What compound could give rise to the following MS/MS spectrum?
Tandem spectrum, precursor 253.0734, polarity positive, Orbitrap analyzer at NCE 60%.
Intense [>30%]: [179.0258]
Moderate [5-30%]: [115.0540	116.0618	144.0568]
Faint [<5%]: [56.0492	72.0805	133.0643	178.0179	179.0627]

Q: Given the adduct [M+H]+, what is the neutral mass? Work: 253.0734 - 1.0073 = 252.0661 Da.
Note: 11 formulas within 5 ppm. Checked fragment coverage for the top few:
C11H13N2O3P -1.0 ppm, 99%
C12H13ClN2O2 -1.7 ppm, 99%
C7H10F2N4O4 -3.5 ppm, 100%
Peak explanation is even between C12H13ClN2O2 and C7H10F2N4O4. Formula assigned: C12H13ClN2O2 (-1.7 ppm, RDBE 7).
Identify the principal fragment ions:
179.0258 C10H8ClO+, loss of C2H6N2O
116.0618 C9H8+, loss of C3H6ClN2O2
115.0540 C9H7+, loss of C3H7ClN2O2
56.0492 C3H6N+, loss of C9H8ClNO2
Annotation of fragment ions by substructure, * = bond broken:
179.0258 *C1CC(*)(C)Oc2ccc(Cl)cc21
Candidate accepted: CN1C(=O)NC2CC1(C)Oc1ccc(Cl)cc12, C12H13ClN2O2.
